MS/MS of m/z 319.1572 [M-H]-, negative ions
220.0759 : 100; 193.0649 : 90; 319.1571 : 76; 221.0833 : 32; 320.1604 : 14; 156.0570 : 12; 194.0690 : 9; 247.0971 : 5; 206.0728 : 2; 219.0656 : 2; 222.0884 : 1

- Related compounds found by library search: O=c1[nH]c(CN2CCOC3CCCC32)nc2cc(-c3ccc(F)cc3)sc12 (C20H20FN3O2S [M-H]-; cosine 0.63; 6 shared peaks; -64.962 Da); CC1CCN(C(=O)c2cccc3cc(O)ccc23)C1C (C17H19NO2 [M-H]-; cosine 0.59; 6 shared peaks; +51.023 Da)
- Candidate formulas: C19H20N4O (+2.4 ppm), C17H25N2O2P (-2.8 ppm), C18H24O5 (+6.6 ppm), C16H24N4OS (-8.1 ppm), C16H30ClO2P (-8.5 ppm); 30 CHNOPSFCl formulas within 10 ppm
- What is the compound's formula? C19H20N4O
- Identify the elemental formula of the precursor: C19H19N4O-
- Structure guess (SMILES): Cc1cc(NC2CCC(O)CC2)n2c(nc3ccccc32)c1C#N
- Instrument: Bruker timsTOF Pro 2
- CE: 40 eV
- Collision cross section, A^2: 183.5
